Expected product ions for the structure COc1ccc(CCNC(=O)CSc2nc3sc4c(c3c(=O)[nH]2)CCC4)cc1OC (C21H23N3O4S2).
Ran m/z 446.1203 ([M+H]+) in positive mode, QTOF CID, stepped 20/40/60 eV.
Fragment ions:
M/Z	122.007	150.068	165.092	178.033	180.030	182.119	237.016	239.012	265.011	267.007	446.120
Rel. Int.	3	5	38	100	6	24	20	2	98	11	5
ann	-	-	C10H13O2+	-	-	C10H16NO2+	C10H9N2OS2+	-	-	-	C21H24N3O4S2+
